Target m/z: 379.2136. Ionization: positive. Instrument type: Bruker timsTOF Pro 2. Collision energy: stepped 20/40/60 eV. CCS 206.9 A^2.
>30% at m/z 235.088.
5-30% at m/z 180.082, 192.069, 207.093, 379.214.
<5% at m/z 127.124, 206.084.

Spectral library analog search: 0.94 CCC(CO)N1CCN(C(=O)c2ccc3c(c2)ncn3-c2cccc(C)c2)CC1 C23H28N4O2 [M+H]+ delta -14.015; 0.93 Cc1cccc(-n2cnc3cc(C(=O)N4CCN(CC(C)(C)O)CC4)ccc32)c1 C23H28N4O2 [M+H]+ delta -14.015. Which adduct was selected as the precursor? [M+H]+. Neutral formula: C22H26N4O2. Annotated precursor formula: C22H27N4O2+. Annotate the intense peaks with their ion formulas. 235.088 C15H11N2O+; 207.093 C14H11N2+; 192.069 C13H8N2+. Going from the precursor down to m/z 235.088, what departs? C7H16N2O. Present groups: amide, alcohol, tertiary amine, benzene ring, piperazine, imidazole. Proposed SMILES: Cc1cccc(-n2cnc3cc(C(=O)N4CCN(CCO)C(C)C4)ccc32)c1. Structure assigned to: 2-{2-methyl-4-[1-(3-methylphenyl)-1H-1,3-benzodiazole-5-carbonyl]piperazin-1-yl}ethan-1-ol.
